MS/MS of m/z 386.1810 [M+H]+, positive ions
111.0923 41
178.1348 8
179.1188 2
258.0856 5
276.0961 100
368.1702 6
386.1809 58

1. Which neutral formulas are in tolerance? C17H22F3N5O2 (+3.0 ppm), C10H25FN9O4P (-3.6 ppm), C20H19N9 (-6.8 ppm), C18H34Cl2FNS (-9.3 ppm), C16H28N5O2PS (+9.3 ppm); 75 CHNOPSFCl formulas within 10 ppm
2. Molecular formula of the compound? C17H22F3N5O2
3. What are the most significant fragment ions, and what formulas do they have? 368.1702 C17H21F3N5O+; 276.0961 C11H13F3N3O2+; 258.0856 C11H11F3N3O+; 111.0923 C6H11N2+
4. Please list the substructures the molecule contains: amide, pyrazole, trifluoromethyl
5. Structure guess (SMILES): Cc1nn(C)c(C)c1C1OCCC1NC(=O)Cn1nc(C(F)(F)F)cc1C
6. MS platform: Bruker timsTOF Pro 2
7. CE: 20 eV
8. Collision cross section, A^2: 176.6
